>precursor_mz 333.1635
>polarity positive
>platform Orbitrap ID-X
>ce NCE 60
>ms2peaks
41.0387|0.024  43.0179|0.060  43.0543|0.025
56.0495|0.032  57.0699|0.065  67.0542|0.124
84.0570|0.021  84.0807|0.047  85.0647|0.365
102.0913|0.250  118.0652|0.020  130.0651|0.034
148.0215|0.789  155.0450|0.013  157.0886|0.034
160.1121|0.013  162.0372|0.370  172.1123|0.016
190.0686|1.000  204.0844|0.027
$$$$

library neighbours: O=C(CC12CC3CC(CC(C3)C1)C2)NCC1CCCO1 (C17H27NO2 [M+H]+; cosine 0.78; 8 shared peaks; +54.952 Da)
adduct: [M+H]+
neutral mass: 332.1558
candidate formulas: C26H20 (-0.8 ppm), C18H24N2O2S (+1.1 ppm), C13H27F3N2S2 (-1.7 ppm), C8H22F2N8O2S (+2.3 ppm), C12H27Cl2FN4O (+4.9 ppm); 27 CHNOPSFCl formulas within 5 ppm
formula: C18H24N2O2S
rdbe: 8
smiles: CCCn1cc(SCC(=O)NCC2CCCO2)c2ccccc21
